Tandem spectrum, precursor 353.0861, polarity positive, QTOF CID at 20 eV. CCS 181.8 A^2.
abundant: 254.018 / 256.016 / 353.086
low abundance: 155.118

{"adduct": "[M+H]+", "formula": "C16H21BrN2O2", "fragments": "254.018 C11H13BrNO+", "smiles": "N1(CCC(=O)NC2CC2)CCOC(c2cccc(Br)c2)C1"}
